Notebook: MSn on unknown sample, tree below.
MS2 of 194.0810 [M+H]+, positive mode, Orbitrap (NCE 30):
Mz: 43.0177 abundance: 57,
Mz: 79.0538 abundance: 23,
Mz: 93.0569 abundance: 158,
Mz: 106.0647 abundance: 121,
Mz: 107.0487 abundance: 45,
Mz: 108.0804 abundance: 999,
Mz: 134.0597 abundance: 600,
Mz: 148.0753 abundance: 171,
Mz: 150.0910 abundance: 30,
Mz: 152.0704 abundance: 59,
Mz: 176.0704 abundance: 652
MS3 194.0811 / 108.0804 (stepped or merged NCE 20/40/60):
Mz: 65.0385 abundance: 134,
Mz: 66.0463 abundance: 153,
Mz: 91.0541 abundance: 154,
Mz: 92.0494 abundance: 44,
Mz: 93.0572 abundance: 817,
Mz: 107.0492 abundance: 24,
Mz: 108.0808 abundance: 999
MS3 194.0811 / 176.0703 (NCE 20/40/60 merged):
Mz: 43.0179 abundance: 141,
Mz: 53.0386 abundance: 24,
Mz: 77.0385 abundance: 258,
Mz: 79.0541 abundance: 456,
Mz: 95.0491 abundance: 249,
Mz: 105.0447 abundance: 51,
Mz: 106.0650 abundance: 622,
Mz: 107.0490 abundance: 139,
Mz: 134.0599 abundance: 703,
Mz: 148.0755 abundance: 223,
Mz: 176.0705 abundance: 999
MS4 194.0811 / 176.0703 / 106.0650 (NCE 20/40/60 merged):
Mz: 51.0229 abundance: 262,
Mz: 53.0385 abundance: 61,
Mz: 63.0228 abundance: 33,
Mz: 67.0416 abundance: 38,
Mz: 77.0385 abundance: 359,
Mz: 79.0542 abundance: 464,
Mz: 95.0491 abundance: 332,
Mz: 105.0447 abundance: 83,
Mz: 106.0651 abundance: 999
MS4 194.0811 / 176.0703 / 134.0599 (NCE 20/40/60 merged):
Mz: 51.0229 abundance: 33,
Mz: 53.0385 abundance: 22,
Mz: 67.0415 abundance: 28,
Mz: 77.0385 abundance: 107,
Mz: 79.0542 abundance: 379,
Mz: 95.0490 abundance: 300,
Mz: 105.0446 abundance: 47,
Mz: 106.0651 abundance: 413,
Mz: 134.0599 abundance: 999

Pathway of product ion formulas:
C10H12NO3+, minus C3H2O3 gives C7H10N+
C10H12NO3+, minus H2O gives C10H10NO2+, minus C3H2O2 gives C7H8N+
C10H12NO3+, minus H2O gives C10H10NO2+, minus C2H2O gives C8H8NO+
{"formula": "C10H11NO3", "name": "3-ACETAMIDO-2-METHYLBENZOIC ACID", "smiles": "CC(=O)Nc1cccc(C(=O)O)c1C"}
